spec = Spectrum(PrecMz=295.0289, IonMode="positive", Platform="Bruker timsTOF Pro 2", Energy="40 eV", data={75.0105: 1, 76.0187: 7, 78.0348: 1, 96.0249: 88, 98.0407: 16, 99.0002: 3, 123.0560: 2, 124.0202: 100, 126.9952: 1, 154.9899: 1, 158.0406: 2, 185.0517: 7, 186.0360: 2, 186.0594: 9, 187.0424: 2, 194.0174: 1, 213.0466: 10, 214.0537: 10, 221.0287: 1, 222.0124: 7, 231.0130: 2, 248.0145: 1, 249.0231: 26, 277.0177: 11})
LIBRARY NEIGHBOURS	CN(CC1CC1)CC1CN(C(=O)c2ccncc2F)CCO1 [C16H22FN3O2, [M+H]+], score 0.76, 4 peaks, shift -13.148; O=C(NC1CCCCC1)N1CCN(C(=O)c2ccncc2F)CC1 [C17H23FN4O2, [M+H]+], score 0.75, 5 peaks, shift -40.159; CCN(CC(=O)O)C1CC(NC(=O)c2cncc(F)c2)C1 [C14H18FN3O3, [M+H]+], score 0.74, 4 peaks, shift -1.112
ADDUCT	[M+H]+
CANDIDATE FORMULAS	C7H12F2O8S (-1.6 ppm), C13H8ClFN2O3 (+3.0 ppm), C13H11Cl2F3 (+9.0 ppm); 72 CHNOPSFCl formulas within 10 ppm
FORMULA	C13H8ClFN2O3
SMILES	O=C(O)c1cc(Cl)cc(NC(=O)c2cncc(F)c2)c1
